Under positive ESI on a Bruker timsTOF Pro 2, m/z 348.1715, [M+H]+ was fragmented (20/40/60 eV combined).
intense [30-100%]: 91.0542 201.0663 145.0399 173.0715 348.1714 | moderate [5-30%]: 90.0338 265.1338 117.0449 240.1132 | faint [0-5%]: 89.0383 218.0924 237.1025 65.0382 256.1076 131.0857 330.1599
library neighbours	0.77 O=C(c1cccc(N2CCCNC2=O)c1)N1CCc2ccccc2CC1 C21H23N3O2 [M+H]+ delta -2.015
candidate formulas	C21H21N3O2 (+2.4 ppm), C11H28ClFN5O2P (-3.2 ppm), C13H26ClN7S (-4.8 ppm), C12H24F3N3O5 (-7.4 ppm); 52 CHNOPSFCl formulas within 10 ppm
formula	C21H21N3O2
smiles	CCn1nc(C(=O)N(Cc2ccccc2)C2CC2)c(=O)c2ccccc21
